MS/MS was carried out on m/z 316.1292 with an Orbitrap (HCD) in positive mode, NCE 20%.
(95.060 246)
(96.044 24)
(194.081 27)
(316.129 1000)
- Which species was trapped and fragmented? [M+H]+
- Uncharged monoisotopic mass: 315.1219
- Proposed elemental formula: C16H17N3O4
- Top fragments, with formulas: 95.060 C5H7N2+
- Groups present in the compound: amide, imide, pyridine
- Structure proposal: CC(C(=O)Nc1ccncc1)N1C(=O)C2C3CCC(O3)C2C1=O
